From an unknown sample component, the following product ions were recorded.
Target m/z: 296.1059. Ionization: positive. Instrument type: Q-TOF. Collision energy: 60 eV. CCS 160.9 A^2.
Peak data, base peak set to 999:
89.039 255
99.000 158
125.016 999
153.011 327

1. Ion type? [M+H]+
2. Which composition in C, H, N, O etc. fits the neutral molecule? C15H18ClNO3
3. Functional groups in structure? carboxylic acid; amide; benzene ring; piperidine; aryl chloride
4. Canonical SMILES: Cc1cccc(C(=O)N2CCCCC2CC(=O)O)c1Cl
